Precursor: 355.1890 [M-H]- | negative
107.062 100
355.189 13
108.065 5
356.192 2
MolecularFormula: C18H24N6O2
Fragment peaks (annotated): 107.062 C6H7N2-
Structure, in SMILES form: CCn1ccnc(N2CCC(NC(=O)Nc3ccnc(C)c3)CC2)c1=O
Instrument: Bruker timsTOF Pro 2
Which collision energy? 20 eV
Collision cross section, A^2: 203.0
